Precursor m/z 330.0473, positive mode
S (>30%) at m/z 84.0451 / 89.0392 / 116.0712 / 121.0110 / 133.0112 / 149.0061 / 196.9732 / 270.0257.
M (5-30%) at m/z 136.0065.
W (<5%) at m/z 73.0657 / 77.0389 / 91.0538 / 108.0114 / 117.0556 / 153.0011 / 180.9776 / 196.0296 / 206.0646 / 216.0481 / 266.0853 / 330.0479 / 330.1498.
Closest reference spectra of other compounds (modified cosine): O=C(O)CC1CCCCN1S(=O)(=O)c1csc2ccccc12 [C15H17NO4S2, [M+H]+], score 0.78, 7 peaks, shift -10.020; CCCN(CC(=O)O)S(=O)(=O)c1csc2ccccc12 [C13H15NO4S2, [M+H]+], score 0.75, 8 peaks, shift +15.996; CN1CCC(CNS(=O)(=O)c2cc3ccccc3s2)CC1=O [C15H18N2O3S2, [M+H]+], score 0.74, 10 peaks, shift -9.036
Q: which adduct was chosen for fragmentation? [M+H]+
Neutral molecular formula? C13H15NO5S2
Determine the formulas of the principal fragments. 270.0257 C11H12NO3S2+; 196.9732 C8H5O2S2+; 133.0112 C8H5S+
Key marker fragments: 77.0389 = phenyl
What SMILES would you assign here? COC(=O)C(C)(CO)NS(=O)(=O)c1csc2ccccc12
Instrument: Bruker timsTOF Pro 2
Energy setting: 20/40/60 eV combined
Collision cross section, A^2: 178.6
